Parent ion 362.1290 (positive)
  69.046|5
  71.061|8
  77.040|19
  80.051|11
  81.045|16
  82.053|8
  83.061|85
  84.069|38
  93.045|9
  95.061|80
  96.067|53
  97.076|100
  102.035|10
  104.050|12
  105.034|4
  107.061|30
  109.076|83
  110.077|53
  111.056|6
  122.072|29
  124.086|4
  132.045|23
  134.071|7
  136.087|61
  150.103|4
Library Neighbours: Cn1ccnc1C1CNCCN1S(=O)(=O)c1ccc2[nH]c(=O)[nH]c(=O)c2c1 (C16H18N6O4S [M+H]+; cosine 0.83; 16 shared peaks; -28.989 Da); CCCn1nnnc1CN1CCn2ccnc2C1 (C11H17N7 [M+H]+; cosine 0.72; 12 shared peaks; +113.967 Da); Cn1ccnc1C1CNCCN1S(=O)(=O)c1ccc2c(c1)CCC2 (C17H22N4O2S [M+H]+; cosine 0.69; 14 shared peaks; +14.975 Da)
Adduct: [M+H]+
Formula: C16H19N5O3S
Fragments: 109.076 C6H9N2+, 97.076 C5H9N2+, 83.061 C4H7N2+
Diagnostic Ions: 77.040 = phenyl
Smiles: n1oc2ccccc2c1CS(=O)(=O)N1CCNCC1c1nccn1C
Instrument: Bruker timsTOF Pro 2
Collision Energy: 60 eV
Ccs: 176.2
